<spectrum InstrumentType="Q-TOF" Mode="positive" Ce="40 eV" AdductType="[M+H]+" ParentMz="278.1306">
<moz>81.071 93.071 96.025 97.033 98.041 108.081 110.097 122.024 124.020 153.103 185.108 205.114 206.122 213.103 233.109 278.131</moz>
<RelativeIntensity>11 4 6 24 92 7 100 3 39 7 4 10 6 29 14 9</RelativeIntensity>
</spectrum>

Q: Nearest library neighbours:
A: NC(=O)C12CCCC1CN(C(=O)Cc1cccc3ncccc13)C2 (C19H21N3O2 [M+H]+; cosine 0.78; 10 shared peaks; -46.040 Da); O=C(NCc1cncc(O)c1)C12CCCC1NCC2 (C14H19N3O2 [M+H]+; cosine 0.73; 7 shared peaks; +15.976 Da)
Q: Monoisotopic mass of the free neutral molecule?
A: 277.1227
Q: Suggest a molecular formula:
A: C14H16FN3O2
Q: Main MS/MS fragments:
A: 124.020 C6H3FNO+; 110.097 C7H12N+; 98.041 C5H5FN+
Q: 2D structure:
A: C(=O)(c1ccncc1F)N1CC2CCCC2C1C(N)=O
